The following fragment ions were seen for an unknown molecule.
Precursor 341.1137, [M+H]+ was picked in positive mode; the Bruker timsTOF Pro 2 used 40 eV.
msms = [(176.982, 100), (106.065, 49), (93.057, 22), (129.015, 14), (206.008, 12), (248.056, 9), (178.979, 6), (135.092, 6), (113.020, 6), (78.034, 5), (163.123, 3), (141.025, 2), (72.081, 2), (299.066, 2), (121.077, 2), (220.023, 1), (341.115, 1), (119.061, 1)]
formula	C16H18F2N2O2S
smiles	CCCN(CCc1ccccn1)S(=O)(=O)c1ccc(F)cc1F
name	2,4-difluoro-N-propyl-N-[2-(pyridin-2-yl)ethyl]benzene-1-sulfonamide
